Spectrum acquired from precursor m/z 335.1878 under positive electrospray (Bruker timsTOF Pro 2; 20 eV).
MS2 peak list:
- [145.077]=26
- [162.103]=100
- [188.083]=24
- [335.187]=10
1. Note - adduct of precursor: [M+H]+
2. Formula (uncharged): C20H22N4O
3. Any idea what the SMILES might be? Cc1cccc2nc(CNC(=O)NC3CCc4ccccc4C3)cn12
4. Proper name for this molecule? 3-({5-methylimidazo[1,2-a]pyridin-2-yl}methyl)-1-(1,2,3,4-tetrahydronaphthalen-2-yl)urea
